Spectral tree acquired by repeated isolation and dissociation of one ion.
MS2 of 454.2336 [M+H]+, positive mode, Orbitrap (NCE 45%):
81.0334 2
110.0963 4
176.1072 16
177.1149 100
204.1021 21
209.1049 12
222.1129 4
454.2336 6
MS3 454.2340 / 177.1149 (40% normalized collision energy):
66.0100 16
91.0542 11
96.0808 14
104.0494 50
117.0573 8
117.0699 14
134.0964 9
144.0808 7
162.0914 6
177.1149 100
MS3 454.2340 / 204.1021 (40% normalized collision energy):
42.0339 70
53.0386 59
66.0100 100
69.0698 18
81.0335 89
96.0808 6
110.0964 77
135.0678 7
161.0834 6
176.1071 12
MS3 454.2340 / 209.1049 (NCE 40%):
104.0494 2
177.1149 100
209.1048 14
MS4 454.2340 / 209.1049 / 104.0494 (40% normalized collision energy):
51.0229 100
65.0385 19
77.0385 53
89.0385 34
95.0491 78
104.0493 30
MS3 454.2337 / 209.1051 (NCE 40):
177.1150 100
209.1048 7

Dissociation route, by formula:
C25H32N3O5+, minus C14H17N2O4 gives C11H15NO+
Which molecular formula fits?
C25H31N3O5
Identify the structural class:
Azoles
Connectivity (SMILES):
CCc1cc(-c2noc(-c3cc(OC)nc(C4CCCC4)c3)n2)cc(C)c1OCC(O)CO
Known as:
Cenerimod
